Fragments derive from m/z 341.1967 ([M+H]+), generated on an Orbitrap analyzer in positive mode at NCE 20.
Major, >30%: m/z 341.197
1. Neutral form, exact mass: 340.1899
2. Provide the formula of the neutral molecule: C19H24N4O2
3. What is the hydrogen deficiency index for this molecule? 10
